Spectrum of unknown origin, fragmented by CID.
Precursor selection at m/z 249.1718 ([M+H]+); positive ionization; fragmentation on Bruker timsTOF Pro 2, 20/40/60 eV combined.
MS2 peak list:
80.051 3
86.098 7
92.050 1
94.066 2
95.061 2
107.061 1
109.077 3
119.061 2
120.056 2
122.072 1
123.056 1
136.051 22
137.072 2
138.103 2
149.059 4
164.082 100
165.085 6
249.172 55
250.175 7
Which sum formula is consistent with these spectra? C13H20N4O. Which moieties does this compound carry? urea; pyrazole. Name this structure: 1-(3-cyclopropyl-1-methyl-1H-pyrazol-4-yl)-3-[(1S)-2,2-dimethylcyclopropyl]urea. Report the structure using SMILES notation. Cn1cc(NC(=O)NC2CC2(C)C)c(C2CC2)n1.
